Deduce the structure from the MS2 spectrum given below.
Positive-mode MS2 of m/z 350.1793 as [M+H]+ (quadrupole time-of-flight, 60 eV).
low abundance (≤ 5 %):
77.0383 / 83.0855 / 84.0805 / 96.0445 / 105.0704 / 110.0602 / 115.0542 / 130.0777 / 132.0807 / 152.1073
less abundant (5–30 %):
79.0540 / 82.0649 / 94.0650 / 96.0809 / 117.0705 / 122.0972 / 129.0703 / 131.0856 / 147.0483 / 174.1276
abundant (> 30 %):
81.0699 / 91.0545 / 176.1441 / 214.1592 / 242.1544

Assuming [M+H]+, subtracting the adduct gives 350.1793 - 1.0073 = 349.1720 Da for the neutral.
Accurate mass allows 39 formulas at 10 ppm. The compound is C19H27NO3S (+2.5 ppm, 7 rings plus double bonds).
MS2 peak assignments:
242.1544 C16H20NO+, loss of C3H8O2S
214.1592 C15H20N+, loss of C4H8O3S
176.1441 C12H18N+, loss of C7H10O3S
91.0545 C7H7+, loss of C12H21NO3S; benzyl/tropylium
81.0699 C6H9+, loss of C13H19NO3S
Q: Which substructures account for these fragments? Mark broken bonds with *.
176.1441 *N1CCC(Cc2ccccc2)CC1
91.0545 *Cc1ccccc1
Output: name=3-[2-(4-benzylpiperidin-1-yl)-2-oxoethyl]-1lambda6-thiane-1,1-dione; formula=C19H27NO3S; smiles=c1ccccc1CC1CCN(C(=O)CC2CCCS(=O)(=O)C2)CC1
